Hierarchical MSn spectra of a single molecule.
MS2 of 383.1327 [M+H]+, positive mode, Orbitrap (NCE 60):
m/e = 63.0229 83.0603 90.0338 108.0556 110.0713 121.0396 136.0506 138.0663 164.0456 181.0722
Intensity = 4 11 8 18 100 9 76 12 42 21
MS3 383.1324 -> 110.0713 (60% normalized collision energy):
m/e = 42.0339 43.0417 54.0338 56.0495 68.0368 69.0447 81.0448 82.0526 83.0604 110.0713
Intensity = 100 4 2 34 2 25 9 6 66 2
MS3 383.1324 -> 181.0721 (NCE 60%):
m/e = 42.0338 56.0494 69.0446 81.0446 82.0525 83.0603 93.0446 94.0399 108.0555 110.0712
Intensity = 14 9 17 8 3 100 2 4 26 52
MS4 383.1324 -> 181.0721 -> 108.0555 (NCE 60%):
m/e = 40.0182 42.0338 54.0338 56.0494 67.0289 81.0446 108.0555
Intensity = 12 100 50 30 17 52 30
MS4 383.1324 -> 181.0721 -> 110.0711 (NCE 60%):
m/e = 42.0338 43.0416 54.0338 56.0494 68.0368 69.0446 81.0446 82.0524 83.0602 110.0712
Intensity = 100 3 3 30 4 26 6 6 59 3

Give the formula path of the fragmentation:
C15H15N10O3+ -(C10H7N7O3)-> C5H8N3+
C15H15N10O3+ -(C8H6N6O)-> C7H9N4O2+ -(C2H3NO2)-> C5H6N3+
C15H15N10O3+ -(C8H6N6O)-> C7H9N4O2+ -(C2HNO2)-> C5H8N3+
Which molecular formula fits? C15H14N10O3
2D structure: Cn1ccnc1C1(CNC(=O)c2ccc(-c3nn[nH]n3)cn2)NC(=O)NC1=O
